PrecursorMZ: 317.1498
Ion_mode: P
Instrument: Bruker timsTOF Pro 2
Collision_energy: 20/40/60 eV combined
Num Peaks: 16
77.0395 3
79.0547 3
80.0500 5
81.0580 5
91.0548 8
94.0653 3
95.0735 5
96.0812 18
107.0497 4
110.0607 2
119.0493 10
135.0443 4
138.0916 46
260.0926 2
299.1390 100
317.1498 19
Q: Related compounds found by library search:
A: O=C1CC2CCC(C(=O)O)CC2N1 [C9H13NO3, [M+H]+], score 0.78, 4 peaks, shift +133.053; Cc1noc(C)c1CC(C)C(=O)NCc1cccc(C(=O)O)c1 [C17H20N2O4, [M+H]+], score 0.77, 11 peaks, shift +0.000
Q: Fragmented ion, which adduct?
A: [M+H]+
Q: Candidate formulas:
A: C17H20N2O4 (+0.7 ppm), C12H20F4N2O3 (+4.8 ppm), C11H22F2N2O6 (-6.5 ppm), C16H23F2O2P (+6.8 ppm), C12H26FO6P (-8.2 ppm); 48 CHNOPSFCl formulas within 10 ppm
Q: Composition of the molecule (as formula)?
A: C17H20N2O4
Q: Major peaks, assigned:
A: 299.1390 C17H19N2O3+; 138.0916 C8H12NO+; 119.0493 C8H7O+; 96.0812 C6H10N+; 95.0735 C6H9N+; 91.0548 C7H7+; 81.0580 C5H7N+; 80.0500 C5H6N+
Q: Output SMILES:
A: CCC(NC(=O)Cc1ccc(C(=O)O)cc1)c1c(C)noc1C
Q: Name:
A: 4-({[1-(3,5-dimethyl-1,2-oxazol-4-yl)propyl]carbamoyl}methyl)benzoic acid
